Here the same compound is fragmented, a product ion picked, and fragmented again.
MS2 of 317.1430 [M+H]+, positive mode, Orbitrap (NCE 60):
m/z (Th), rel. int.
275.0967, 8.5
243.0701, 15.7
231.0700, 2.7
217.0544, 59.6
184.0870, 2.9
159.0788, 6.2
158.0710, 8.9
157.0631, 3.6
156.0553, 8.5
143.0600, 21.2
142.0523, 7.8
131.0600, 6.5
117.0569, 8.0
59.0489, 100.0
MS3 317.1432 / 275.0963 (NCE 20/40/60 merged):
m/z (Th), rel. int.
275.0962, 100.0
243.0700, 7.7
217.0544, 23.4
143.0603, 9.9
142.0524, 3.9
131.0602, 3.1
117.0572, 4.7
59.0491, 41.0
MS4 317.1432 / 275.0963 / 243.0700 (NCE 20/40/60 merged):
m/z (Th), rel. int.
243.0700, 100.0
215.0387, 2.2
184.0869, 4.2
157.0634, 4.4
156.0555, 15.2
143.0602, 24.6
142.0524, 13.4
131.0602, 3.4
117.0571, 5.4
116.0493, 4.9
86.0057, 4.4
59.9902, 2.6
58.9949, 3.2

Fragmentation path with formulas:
C16H21N4OS+, minus C3H6 gives C13H15N4OS+, minus CH4O gives C12H11N4S+
FORMULA	C16H20N4OS
SMILES	COCCn1c(SC(C)C)nnc1-c1c[nH]c2ccccc12
